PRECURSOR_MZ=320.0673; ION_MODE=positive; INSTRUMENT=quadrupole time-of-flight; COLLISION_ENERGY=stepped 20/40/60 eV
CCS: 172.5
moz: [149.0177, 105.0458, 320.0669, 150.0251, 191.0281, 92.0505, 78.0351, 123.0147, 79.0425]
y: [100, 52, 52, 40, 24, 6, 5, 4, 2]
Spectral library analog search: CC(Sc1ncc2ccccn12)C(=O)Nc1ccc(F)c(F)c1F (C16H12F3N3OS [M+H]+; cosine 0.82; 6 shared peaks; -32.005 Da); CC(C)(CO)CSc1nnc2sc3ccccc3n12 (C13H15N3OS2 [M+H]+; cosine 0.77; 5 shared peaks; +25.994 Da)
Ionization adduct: [M+H]+
Formula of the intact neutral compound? C15H11F2N3OS
Determine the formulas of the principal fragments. 191.0281 C9H7N2OS+; 150.0251 C7H6N2S+
What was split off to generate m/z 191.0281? C6H5F2N
Canonical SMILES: O=C(CSc1ncc2ccccn12)Nc1ccc(F)c(F)c1
Known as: N-(3,4-difluorophenyl)-2-{imidazo[1,5-a]pyridin-3-ylsulfanyl}acetamide
